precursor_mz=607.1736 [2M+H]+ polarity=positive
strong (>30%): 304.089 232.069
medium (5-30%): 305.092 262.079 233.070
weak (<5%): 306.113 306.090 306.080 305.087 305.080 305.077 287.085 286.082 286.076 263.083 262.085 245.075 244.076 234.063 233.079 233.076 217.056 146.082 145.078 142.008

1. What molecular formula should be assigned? C15H11F2N3O2
2. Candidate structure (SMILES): O=C1CCN(C(=O)c2ncc(F)cc2F)c2ccccc2N1
3. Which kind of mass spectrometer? Bruker timsTOF Pro 2
4. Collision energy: 40 eV
5. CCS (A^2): 219.2
